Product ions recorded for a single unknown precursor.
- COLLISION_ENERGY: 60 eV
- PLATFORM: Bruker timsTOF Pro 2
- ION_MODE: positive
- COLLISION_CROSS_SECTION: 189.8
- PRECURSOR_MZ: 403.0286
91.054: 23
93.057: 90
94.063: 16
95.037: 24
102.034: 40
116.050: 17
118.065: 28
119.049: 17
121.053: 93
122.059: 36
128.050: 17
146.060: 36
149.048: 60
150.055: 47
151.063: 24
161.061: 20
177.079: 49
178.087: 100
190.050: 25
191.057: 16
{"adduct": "[M+H]+", "neutral_mass": "402.0215", "precursor_ion": "C18H16BrN2O4+", "fragments": "178.087 C10H12NO2+; 177.079 C10H11NO2+; 150.055 C8H8NO2+; 149.048 C8H7NO2+; 121.053 C7H7NO+", "formula": "C18H15BrN2O4", "rdbe": "12", "groups": "amide; nitrile; benzene ring; aryl bromide", "smiles": "CC(Oc1ccc(C#N)cc1)C(=O)Nc1cc2c(cc1Br)OCCO2", "name": "N-(7-bromo-2,3-dihydro-1,4-benzodioxin-6-yl)-2-(4-cyanophenoxy)propanamide"}
